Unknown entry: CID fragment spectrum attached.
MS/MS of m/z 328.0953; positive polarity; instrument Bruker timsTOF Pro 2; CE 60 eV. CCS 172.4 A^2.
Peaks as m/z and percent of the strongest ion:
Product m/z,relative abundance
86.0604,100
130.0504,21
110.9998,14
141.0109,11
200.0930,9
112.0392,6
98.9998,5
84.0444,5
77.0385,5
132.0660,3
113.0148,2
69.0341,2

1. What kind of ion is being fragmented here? [M+H]+
2. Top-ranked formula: C15H18ClNO5
3. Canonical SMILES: N1(C(=O)CCCOc2ccccc2Cl)CCOCC1C(=O)O
4. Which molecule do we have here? 4-[4-(2-chlorophenoxy)butanoyl]morpholine-3-carboxylic acid
